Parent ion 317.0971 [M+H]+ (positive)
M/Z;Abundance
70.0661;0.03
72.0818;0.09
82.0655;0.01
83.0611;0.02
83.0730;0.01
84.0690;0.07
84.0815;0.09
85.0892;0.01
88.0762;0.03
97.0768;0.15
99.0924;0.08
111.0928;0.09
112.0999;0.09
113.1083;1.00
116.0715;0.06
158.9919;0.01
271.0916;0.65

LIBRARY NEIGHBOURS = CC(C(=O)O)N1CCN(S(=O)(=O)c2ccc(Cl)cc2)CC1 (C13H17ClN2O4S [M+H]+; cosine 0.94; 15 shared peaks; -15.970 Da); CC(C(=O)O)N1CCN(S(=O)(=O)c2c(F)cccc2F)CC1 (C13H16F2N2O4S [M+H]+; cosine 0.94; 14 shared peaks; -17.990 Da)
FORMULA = C13H17FN2O4S
RDBE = 6
GROUPS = carboxylic acid; tertiary amine; sulfonamide; benzene ring; piperazine; aryl fluoride
SMILES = CC(C(=O)O)N1CCN(S(=O)(=O)c2ccccc2F)CC1
INSTRUMENT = Bruker timsTOF Pro 2
COLLISION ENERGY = 40 eV
CCS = 168.7
